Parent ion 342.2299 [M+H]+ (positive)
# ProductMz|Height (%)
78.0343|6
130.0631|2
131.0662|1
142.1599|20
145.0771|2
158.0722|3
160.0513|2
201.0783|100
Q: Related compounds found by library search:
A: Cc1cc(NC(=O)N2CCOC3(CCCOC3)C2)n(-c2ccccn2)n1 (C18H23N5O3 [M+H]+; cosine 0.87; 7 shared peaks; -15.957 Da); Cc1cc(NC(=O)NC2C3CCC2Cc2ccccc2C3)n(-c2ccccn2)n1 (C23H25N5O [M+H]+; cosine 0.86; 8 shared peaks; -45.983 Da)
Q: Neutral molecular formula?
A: C19H27N5O
Q: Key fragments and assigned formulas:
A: 201.0783 C10H9N4O+, 142.1599 C9H20N+, 78.0343 C5H4N+
Q: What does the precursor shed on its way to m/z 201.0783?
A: C9H19N
Q: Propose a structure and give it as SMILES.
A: Cc1cc(NC(=O)N(C)CCC2CCCCC2)n(-c2ccccn2)n1
Q: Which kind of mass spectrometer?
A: Bruker timsTOF Pro 2
Q: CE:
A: stepped 20/40/60 eV
Q: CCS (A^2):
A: 189.4
